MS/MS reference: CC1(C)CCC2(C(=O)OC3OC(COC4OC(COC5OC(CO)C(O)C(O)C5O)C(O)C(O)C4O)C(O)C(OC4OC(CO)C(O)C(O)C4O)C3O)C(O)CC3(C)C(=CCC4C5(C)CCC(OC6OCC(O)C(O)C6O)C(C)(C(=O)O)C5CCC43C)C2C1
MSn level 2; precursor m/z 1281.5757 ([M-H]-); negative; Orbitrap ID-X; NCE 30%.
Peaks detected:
59.013  40.8% = C2H3O2-, 71.014  44.0% = C3H3O2-, 89.024  100.0% = C3H5O3-, 101.024  30.6% = C4H5O3-
113.024  23.5% = C5H5O3-, 125.024  85.5% = C6H5O3-, 131.035  26.2% = C5H7O4-, 149.046  20.0%
179.055  71.2% = C6H11O6-, 383.117  23.0% = C14H23O12-, 439.320  48.9%, 633.361  76.4%
